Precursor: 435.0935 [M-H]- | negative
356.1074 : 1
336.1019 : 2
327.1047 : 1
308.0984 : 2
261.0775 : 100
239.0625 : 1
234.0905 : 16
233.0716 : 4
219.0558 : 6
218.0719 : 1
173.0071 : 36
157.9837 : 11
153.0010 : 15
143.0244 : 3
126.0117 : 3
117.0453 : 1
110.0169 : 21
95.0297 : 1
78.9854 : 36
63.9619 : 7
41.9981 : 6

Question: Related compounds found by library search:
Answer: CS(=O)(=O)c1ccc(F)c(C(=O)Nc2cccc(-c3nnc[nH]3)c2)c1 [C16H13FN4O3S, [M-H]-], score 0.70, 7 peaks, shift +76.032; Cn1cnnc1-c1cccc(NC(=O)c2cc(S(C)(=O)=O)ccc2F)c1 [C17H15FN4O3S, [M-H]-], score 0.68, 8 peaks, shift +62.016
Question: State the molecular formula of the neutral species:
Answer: C22H17FN4O3S
Question: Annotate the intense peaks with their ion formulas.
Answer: 261.0775 C15H9N4O-, 153.0010 C7H5O2S-, 78.9854 CH3O2S-, 63.9619 O2S-, 41.9981 CNO-
Question: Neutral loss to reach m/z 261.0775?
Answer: C7H7FO2S
Question: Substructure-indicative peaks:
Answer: 41.9981 = cyanate
Question: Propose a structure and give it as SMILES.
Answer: CS(=O)(=O)c1ccc(F)c(C(=O)Nc2ccc(-c3nc(-c4ccccc4)n[nH]3)cc2)c1
Question: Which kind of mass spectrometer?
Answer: Orbitrap ID-X
Question: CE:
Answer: 60% (normalized)
